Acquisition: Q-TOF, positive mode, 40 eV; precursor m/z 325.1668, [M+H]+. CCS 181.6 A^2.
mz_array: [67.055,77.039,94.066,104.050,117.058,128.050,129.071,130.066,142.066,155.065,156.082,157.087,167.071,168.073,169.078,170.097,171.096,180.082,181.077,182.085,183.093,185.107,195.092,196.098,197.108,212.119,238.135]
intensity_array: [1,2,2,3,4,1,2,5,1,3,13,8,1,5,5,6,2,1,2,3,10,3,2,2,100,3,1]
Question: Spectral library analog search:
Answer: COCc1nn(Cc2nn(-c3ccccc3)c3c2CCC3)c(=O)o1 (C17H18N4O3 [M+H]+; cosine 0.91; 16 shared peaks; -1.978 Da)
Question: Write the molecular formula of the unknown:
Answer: C18H20N4O2
Question: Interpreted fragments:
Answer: 197.108 C13H13N2+; 183.093 C12H11N2+; 182.085 C12H10N2+; 169.078 C11H9N2+; 104.050 C7H6N+
Question: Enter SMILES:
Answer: CCCc1nn(Cc2nn(-c3ccccc3)c3c2CCC3)c(=O)o1
